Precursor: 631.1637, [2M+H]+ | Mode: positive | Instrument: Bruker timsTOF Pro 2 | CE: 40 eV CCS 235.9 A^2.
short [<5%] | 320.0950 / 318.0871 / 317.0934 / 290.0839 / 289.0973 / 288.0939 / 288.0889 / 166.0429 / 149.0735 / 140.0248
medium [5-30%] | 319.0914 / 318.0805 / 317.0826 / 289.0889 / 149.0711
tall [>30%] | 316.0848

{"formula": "C16H14ClN3O2", "groups": "amide; lactam; benzene ring; pyridine; piperazine; aryl chloride", "smiles": "O=C1NCCN(C(=O)c2cccnc2)C1c1ccccc1Cl", "name": "3-(2-chlorophenyl)-4-(pyridine-3-carbonyl)piperazin-2-one"}
